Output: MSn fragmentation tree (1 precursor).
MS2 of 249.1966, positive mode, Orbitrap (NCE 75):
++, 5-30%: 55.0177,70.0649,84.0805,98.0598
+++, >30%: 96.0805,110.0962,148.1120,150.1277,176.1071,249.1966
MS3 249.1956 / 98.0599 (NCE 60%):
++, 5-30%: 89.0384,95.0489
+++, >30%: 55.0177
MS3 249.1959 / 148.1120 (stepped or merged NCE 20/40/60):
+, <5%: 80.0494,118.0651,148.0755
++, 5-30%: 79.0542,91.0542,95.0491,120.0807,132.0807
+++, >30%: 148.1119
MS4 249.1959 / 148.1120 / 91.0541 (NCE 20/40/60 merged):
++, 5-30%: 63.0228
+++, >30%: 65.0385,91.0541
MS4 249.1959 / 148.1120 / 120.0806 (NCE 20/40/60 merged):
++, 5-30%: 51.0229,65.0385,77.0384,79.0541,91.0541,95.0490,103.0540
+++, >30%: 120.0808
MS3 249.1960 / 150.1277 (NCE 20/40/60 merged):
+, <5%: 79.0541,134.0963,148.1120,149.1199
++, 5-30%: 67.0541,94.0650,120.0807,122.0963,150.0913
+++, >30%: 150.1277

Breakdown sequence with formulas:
C15H25N2O+, minus C10H17N gives C5H8NO+
C15H25N2O+, minus C5H11NO gives C10H14N+, minus C3H7N gives C7H7+
C15H25N2O+, minus C5H11NO gives C10H14N+, minus C2H4 gives C8H10N+
C15H25N2O+, minus C5H9NO gives C10H16N+
adduct	[M+H]+
formula	C15H24N2O
np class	Alkaloids; Lysine alkaloids; Quinolizidine alkaloids
smiles	O=C1CCCC2C3CCCN4CCCC(CN12)C34
reported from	Sophora flavescens, Sophora alopecuroides, Sophora tonkinensis, Sophora pachycarpa and others
